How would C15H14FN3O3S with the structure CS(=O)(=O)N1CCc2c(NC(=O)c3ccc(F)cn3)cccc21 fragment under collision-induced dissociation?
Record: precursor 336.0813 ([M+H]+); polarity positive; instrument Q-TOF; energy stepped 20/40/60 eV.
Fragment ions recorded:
strong (>30%): 96.025 256.089 257.096
medium (5-30%): 116.050 124.020 133.077 161.072 212.076 238.078 239.085 318.072 336.082
Collision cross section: 167.2
